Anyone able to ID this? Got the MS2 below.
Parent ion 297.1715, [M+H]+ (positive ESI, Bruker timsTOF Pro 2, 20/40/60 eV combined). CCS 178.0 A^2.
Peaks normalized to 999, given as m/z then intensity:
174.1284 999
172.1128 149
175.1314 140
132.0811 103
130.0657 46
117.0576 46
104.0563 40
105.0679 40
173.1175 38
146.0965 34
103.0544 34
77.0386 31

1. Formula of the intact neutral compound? C17H20N4O
2. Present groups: amide, aniline nitrogen, benzene ring, pyrrolidine
3. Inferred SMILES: CC(NC(=O)c1cnccn1)c1cccc(N2CCCC2)c1
